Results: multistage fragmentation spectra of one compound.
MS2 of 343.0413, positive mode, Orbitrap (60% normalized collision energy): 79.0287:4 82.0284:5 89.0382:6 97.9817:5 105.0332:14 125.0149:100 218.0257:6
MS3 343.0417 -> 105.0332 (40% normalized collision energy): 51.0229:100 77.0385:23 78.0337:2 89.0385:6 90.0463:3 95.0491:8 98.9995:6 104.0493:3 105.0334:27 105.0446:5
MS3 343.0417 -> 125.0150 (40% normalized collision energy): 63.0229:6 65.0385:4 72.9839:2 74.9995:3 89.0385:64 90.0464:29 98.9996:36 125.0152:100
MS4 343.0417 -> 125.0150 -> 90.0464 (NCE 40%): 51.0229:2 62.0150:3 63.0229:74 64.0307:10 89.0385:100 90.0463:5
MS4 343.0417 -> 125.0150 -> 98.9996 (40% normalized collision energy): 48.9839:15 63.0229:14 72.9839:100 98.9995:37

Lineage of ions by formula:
C16H12ClN4OS+ -(C9H6N4OS)-> C7H6Cl+ -(Cl)-> C7H6+
C16H12ClN4OS+ -(C9H6N4OS)-> C7H6Cl+ -(C2H2)-> C5H4Cl+
What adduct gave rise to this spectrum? [M+H]+. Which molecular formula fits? C16H11ClN4OS. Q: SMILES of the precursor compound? Clc1cccc(CSc2nnc3ccc(-c4ccco4)nn23)c1.
